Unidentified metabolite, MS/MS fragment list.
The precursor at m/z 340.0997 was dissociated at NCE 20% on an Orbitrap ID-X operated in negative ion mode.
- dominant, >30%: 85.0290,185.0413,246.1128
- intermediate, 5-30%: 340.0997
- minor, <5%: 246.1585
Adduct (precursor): [M-H]-. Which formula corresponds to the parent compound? C16H17F2NO5. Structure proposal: O=C(O)C1(C(=O)N2CCOC(c3cccc(OC(F)F)c3)C2)CC1.
